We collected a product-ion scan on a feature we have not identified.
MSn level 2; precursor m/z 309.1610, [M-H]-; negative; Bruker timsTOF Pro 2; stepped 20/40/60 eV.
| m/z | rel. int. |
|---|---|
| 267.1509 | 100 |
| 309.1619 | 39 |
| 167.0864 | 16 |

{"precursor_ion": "C19H21N2O2-", "neutral_losses": "C2H2O (ketene) to 267.1509", "formula": "C19H22N2O2", "groups": "amide, benzene ring", "smiles": "CC(=O)NC(C)C(=O)NCc1cccc(-c2cccc(C)c2)c1"}
